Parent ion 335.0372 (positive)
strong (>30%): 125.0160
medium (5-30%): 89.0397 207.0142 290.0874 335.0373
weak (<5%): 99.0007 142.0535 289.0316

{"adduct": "[M+H]+", "formula": "C14H11ClN4O2S", "fragments": "289.0316 C13H10ClN4S+; 125.0160 C7H6Cl+; 89.0397 C7H5+", "diagnostic_ions": "125.0160 = chlorobenzyl", "smiles": "O=C(Cc1csc(-c2nnc[nH]2)n1)OCc1ccc(Cl)cc1", "instrument": "Bruker timsTOF Pro 2", "collision_energy": "20/40/60 eV combined", "ccs": "178.6"}
